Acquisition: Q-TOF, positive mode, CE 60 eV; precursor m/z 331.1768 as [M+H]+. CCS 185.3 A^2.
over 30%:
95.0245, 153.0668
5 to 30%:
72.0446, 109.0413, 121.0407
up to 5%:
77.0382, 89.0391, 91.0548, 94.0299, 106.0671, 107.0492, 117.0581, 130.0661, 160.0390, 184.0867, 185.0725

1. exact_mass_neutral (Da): 330.1692
2. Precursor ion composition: C17H23N4O3+
3. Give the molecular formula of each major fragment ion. 153.0668 C7H9N2O2+; 121.0407 C6H5N2O+; 109.0413 C5H5N2O+; 95.0245 C4H3N2O+; 72.0446 C3H6NO+
4. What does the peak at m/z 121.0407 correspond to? C6H5N2O+
5. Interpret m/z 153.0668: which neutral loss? C10H14N2O
6. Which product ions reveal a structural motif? 77.0382 = phenyl
7. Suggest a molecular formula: C17H22N4O3
8. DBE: 9
9. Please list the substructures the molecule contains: amide; methoxy; benzene ring; pyrazole
10. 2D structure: COCCn1cc(C(=O)Nc2cc(C(=O)N(C)C)ccc2C)cn1
